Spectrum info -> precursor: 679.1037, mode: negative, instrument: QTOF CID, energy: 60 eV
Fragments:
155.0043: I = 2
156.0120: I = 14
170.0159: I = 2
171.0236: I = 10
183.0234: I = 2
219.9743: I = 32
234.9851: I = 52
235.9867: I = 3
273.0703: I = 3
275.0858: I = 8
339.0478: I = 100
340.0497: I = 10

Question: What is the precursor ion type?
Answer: [2M-H]-
Question: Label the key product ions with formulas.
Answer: 339.0478 C14H15N2O4S2-; 234.9851 C6H7N2O4S2-; 219.9743 C6H6NO4S2-; 156.0120 C6H6NO2S-
Question: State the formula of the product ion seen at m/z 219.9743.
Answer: C6H6NO4S2-
Question: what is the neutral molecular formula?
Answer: C14H16N2O4S2
Question: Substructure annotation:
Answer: sulfonamide; benzene ring
Question: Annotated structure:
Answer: c1cc(C)ccc1CNS(=O)(=O)c1cccc(S(N)(=O)=O)c1
